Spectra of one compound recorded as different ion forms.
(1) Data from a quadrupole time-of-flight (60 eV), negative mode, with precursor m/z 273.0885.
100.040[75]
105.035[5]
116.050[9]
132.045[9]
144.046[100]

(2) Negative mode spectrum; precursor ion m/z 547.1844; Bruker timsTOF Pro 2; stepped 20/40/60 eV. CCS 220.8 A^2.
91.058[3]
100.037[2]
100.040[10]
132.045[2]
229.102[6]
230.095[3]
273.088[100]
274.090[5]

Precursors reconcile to 274.0958 from 273.0885 as [M-H]-, 274.0958 from 547.1844 as [2M-H]-.
{"formula": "C14H14N2O4", "fragments": "from the [2M-H]- precursor, 273.088 C14H13N2O4-, 100.040 C4H6NO2-", "smiles": "O=C(CN1Cc2ccccc2C1=O)NC1(C(=O)O)CC1", "name": "1-[2-(1-oxo-2,3-dihydro-1H-isoindol-2-yl)acetamido]cyclopropane-1-carboxylic acid"}
